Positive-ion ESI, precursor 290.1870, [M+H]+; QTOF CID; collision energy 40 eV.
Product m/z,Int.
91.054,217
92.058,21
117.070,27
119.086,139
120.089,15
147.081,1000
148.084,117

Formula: C16H23N3O2
Diagnostic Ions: 91.054 = benzyl/tropylium
Groups: amide; urea; benzene ring
Smiles: CCCc1ccc(C(=O)N2CCCN(C(N)=O)CC2)cc1
